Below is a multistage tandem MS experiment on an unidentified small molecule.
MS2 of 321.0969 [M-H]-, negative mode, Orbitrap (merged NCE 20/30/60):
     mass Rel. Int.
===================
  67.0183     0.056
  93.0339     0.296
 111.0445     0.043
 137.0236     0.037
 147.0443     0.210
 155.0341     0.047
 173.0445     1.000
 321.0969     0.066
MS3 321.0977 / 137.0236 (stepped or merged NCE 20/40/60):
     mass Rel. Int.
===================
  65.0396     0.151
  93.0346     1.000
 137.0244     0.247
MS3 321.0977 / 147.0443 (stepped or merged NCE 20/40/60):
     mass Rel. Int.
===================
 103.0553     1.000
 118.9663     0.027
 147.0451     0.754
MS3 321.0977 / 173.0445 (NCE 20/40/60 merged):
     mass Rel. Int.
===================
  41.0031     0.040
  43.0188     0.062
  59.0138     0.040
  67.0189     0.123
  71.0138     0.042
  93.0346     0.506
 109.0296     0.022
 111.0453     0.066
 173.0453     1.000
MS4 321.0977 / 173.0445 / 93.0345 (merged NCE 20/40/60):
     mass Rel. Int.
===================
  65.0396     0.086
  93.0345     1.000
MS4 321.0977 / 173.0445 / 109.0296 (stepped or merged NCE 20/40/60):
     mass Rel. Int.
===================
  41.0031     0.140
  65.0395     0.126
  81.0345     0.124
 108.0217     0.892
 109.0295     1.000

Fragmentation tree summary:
C16H17O7-, minus C9H12O4 gives C7H5O3-
C16H17O7-, minus C7H10O5 gives C9H7O2-
C16H17O7-, minus C9H8O2 gives C7H9O5-, minus CH4O4 gives C6H5O-
C16H17O7-, minus C9H8O2 gives C7H9O5-, minus CH4O3 gives C6H5O2-
1. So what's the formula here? C16H18O7
2. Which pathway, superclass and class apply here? Shikimates and Phenylpropanoids; Phenylpropanoids (C6-C3); Cinnamic acids and derivatives
3. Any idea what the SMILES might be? O=C(C=Cc1ccccc1)OC1C(O)CC(O)(C(=O)O)CC1O
4. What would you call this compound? 4-O-Cinnamoylquinic acid
